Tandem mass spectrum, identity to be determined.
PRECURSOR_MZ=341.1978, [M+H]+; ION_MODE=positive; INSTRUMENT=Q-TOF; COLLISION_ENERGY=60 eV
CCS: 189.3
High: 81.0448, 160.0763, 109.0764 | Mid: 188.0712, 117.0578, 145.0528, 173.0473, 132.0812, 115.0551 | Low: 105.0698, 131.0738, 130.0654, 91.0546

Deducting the [M+H]+ adduct from the precursor gives 341.1978 - 1.0073 = 340.1905 Da.
There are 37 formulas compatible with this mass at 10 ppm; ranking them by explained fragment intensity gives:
C19H24N4O2 +1.8 ppm, 100%
C14H25ClN8 +4.3 ppm, 100%
C16H25FN4O3 -1.6 ppm, 91%
Fragment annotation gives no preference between C19H24N4O2 and C14H25ClN8; C19H24N4O2 is the formula (+1.8 ppm, RDBE 10).
Fragment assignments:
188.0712 C11H10NO2+, loss of C8H15N3
160.0763 C10H10NO+, loss of C9H15N3O
132.0812 C9H10N+, loss of C10H15N3O2
131.0738 C9H9N+, loss of C10H16N3O2
117.0578 C8H7N+, loss of C11H18N3O2
115.0551 C9H7+, loss of C10H18N4O2
109.0764 C6H9N2+, loss of C13H16N2O2
81.0448 C4H5N2+, loss of C15H20N2O2
Q: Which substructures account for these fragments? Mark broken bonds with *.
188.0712 *C(=O)c1ccc2c(c1)C(C)(C)C(=O)N2
160.0763 *c1ccc2c(c1)C(C)(C)C(=O)N2
109.0764 *Cc1cnn(CC)c1
The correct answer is N-ethyl-N-[(1-ethyl-1H-pyrazol-4-yl)methyl]-3,3-dimethyl-2-oxo-2,3-dihydro-1H-indole-5-carboxamide, C19H24N4O2, SMILES CCN(Cc1cnn(CC)c1)C(=O)c1ccc2c(c1)C(C)(C)C(=O)N2.
